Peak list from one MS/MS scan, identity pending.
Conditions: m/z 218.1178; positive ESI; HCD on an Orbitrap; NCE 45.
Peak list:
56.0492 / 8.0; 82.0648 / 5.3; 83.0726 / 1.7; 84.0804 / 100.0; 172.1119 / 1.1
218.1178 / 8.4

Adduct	[M+H]+
Neutral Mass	217.1103
Precursor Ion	C13H16NO2+
Fragments	84.0804 C5H10N+, 82.0648 C5H8N+, 56.0492 C3H6N+
Diagnostic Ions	84.0804 = tetrahydropyridinium (piperidine type)
Formula	C13H15NO2
Rdbe	7
Class	Indolizidines
Np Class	Alkaloids > Lysine alkaloids > Quinolizidine alkaloids
Groups	lactone, tertiary amine, piperidine, pyrrolidine
Smiles	O=C1C=C2C=CC3CC2(O1)C1CCCCN31
Reported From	Flueggea suffruticosa, Flueggea virosa, among others
